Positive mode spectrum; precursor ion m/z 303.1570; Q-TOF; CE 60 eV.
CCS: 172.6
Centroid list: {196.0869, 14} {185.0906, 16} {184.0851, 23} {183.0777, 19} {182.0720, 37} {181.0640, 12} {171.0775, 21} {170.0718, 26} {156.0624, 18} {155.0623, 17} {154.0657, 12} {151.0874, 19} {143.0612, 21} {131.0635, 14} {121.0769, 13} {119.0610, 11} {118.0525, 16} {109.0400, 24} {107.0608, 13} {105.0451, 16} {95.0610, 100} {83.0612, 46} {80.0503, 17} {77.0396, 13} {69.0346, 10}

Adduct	[M+H]+
Formula	C14H18N6O2
Groups	amide, pyrazole
Smiles	CNC(=O)c1ccc(NC2CCOC2c2ccnn2C)nn1
